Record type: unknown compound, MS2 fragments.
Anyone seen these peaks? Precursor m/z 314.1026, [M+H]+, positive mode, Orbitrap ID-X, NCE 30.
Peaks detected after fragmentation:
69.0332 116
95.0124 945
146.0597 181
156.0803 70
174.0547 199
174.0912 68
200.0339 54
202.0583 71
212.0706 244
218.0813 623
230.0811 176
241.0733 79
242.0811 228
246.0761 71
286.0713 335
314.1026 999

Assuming [M+H]+, subtracting the adduct gives 314.1026 - 1.0073 = 313.0953 Da for the neutral.
21 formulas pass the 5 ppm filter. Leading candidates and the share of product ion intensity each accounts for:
C8H17FN5O5P +0.6 ppm, 100%
C17H15NO5 +1.0 ppm, 98%
C10H15N7O3S -1.2 ppm, 94%
C15H17F2NO2S +1.7 ppm, 93%
C12H16ClN5O3 +3.7 ppm, 87%
Parsimony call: C17H15NO5 (+1.0 ppm, RDBE 11) beats C8H17FN5O5P, which covers the fragments equally but needs more heteroatom kinds.
Reading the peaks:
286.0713 C15H12NO5+, loss of ethylene (C2H4)
242.0811 C14H12NO3+, loss of C3H4O2
218.0813 C12H12NO3+, loss of C5H4O2
212.0706 C13H10NO2+, loss of C4H6O3
95.0124 C5H3O2+, loss of C12H13NO3
Here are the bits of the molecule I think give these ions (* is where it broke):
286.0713 *OC(=O)c1oc2ccc(NC(=O)c3ccco3)cc2c1C
242.0811 *c1oc2ccc(NC(=O)c3ccco3)cc2c1C
218.0813 *Nc1ccc2oc(C(=O)OCC)c(C)c2c1
95.0124 *C(=O)c1ccco1
Superclass/class: Organoheterocyclic compounds > Benzofurans
Final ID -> CCOC(=O)c1oc2ccc(NC(=O)c3ccco3)cc2c1C | C17H15NO5
